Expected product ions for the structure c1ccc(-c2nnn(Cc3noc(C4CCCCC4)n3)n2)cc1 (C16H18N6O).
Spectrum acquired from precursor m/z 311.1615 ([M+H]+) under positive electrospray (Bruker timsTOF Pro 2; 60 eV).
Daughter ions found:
s, >30%	95.086, 104.051, 77.040 [C6H5+]
m, 5-30%	93.071, 81.071 [C6H9+], 83.086 [C6H11+], 106.066, 79.055 [C6H7+], 91.055, 134.098
w, <5%	80.051, 120.082, 67.055 [C5H7+], 93.059, 94.066, 107.074
CCS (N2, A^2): 182.6
